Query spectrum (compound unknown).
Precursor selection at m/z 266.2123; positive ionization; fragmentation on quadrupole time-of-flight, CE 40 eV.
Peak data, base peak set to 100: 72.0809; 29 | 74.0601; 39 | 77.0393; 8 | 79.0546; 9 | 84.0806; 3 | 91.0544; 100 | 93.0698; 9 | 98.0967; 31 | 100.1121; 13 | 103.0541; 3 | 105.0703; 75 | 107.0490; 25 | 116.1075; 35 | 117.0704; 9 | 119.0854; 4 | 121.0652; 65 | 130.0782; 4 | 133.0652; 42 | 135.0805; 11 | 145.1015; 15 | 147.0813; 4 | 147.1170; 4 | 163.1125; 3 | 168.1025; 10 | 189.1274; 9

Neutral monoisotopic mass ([M+H]+): 266.2123 - 1.0073 = 265.2050 Da
Mass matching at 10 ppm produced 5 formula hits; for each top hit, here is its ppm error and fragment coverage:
C13H28FNO3 -1.1 ppm, 21%
C16H27NO2 +3.2 ppm, 84%
C11H28ClN5 +6.4 ppm, 32%
C9H24FN7O +9.0 ppm, 32%
Scoring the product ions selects C16H27NO2 (mass error +3.2 ppm, RDBE 4).
Peak-by-peak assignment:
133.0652 C9H9O+, loss of C7H19NO
121.0652 C8H9O+, loss of C8H19NO
105.0703 C8H9+, loss of C8H19NO2
91.0544 C7H7+, loss of C9H21NO2
74.0601 C3H8NO+, loss of C13H20O
Possible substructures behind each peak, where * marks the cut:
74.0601 *CC(O)CN*
What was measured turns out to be c1cccc(OCC(O)CNC(C)C)c1C(C)(C)C, i.e. C16H27NO2.
